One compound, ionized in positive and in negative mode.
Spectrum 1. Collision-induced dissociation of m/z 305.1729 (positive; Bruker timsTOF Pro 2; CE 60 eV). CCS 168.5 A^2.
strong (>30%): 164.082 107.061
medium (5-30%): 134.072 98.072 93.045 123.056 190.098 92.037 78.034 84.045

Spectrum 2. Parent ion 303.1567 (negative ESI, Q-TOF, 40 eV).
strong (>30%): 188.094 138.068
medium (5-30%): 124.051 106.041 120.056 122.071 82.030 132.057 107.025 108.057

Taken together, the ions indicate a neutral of 304.1656 from 305.1729 as [M+H]+; 304.1640 from 303.1567 as [M-H]-.
Which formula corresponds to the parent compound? C14H20N6O2
Product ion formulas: from the [M+H]+ precursor, 164.082 C8H10N3O+, 134.072 C7H8N3+, 107.061 C6H7N2+, 98.072 C4H8N3+, 93.045 C5H5N2+
Compound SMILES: COc1cc(C)nc(N2CC(OC)CC2c2nc(C)n[nH]2)n1
